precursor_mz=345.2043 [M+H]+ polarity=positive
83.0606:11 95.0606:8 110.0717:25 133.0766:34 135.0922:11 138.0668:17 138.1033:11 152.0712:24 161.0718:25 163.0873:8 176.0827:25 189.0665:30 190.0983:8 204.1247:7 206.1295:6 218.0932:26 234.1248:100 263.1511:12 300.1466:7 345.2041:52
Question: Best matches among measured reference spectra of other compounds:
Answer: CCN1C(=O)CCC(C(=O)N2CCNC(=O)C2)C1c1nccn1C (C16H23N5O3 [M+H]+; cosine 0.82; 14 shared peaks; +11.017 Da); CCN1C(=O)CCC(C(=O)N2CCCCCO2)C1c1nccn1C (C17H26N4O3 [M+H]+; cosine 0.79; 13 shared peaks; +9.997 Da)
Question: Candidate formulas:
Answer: C14H25FN6O3 (-0.6 ppm), C17H24N6O2 (+2.8 ppm), C16H28N2O6 (+6.6 ppm), C14H30F2N2O3S (+7.3 ppm), C18H33O2PS (+9.1 ppm); 38 CHNOPSFCl formulas within 10 ppm
Question: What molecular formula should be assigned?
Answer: C17H24N6O2
Question: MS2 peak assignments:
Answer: 234.1248 C12H16N3O2+; 218.0932 C11H12N3O2+; 189.0665 C10H9N2O2+; 176.0827 C9H10N3O+; 161.0718 C9H9N2O+; 152.0712 C8H10NO2+; 133.0766 C8H9N2+; 110.0717 C5H8N3+
Question: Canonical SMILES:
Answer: CCN1C(=O)CCC(C(=O)N(C)c2ccn(C)n2)C1c1nccn1C
Question: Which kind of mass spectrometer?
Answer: Bruker timsTOF Pro 2
Question: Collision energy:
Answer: stepped 20/40/60 eV
Question: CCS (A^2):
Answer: 177.5
